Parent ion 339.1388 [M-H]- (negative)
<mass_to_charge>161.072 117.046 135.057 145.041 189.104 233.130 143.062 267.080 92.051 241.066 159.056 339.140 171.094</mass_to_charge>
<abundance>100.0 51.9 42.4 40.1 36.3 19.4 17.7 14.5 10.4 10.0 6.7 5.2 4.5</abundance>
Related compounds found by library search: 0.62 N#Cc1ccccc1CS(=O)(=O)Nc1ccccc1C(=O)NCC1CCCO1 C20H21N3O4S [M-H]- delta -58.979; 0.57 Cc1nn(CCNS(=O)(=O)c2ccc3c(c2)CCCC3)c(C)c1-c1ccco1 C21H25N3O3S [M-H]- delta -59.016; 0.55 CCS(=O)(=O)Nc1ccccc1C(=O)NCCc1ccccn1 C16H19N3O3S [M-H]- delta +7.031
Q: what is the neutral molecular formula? C16H24N2O4S
Molecular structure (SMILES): C1(C)(C)C(O)CC1NC(=O)c1ccccc1NS(=O)(=O)CCC
Which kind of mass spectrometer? Bruker timsTOF Pro 2
Collision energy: 40 eV
CCS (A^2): 179.5
